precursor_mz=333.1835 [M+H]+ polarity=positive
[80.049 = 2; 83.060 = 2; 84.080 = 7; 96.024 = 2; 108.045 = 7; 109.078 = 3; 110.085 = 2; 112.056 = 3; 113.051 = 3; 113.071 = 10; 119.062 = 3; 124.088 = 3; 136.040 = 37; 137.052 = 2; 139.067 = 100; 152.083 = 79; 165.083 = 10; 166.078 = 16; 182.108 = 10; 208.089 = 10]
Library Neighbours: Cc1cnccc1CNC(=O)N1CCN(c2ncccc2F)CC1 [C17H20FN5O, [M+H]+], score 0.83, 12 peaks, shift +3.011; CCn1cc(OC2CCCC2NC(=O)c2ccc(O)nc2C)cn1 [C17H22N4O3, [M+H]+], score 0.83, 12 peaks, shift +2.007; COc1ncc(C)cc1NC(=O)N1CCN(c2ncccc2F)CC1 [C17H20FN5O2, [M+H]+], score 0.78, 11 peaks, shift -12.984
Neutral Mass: 332.1761
Candidate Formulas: C16H21FN6O (+0.4 ppm), C18H25ClN4 (-1.7 ppm), C14H26FN4O2P (-4.6 ppm), C11H24N8O2S (+5.8 ppm), C10H23F3N6O3 (-6.5 ppm); 34 CHNOPSFCl formulas within 10 ppm
Formula: C16H21FN6O
Groups: urea, pyridine, piperazine, pyrazole, aryl fluoride
Smiles: Cc1nn(C)c(C)c1NC(=O)N1CCN(c2ncccc2F)CC1
Instrument: Bruker timsTOF Pro 2
Collision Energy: 40 eV
Ccs: 181.2
